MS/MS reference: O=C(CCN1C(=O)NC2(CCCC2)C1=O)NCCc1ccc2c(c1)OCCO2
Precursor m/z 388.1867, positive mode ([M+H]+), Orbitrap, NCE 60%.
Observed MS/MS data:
strong (>30%): 55.018 84.080 139.086 155.081 163.075
medium (5-30%): 91.054 96.080 167.081
